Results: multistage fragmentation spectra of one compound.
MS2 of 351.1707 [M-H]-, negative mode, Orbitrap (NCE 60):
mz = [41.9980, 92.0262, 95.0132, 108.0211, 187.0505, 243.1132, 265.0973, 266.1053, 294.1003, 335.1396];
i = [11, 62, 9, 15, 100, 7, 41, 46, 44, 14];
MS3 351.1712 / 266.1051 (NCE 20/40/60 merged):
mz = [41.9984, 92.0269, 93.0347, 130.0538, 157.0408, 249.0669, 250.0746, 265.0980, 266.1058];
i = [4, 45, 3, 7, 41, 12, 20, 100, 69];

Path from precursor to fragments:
C21H23N2O3-, minus C5H9O gives C16H14N2O2-
What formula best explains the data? C21H24N2O3. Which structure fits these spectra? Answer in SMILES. COc1cccc(C(=O)Nc2ccc3c(c2)CCC(=O)N3CC(C)C)c1.
